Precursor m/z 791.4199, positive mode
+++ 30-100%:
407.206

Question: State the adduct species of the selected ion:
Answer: [2M+Na]+
Question: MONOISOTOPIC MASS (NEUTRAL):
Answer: 384.2161
Question: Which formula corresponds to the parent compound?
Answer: C21H28N4O3
Question: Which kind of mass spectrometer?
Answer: Bruker timsTOF Pro 2
Question: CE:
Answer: 20 eV
Question: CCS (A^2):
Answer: 278.5
